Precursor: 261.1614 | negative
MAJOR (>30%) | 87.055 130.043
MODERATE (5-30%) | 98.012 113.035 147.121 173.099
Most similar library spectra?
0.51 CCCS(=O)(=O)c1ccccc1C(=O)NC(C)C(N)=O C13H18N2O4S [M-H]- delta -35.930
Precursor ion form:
[M-H]-
What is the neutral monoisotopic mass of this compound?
262.1681
Deduce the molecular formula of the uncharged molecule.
C15H22N2O2
Key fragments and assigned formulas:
173.099 C12H13O-; 147.121 C11H15-; 130.043 C9H6O-; 113.035 C4H5N2O2-; 98.012 C3H2N2O2-
Annotated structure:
c1cc(CCCC)ccc1CC(=O)NC(C)C(N)=O
Record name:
2-[2-(4-butylphenyl)acetamido]propanamide
MS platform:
Bruker timsTOF Pro 2
Which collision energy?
40 eV
CCS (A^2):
173.6
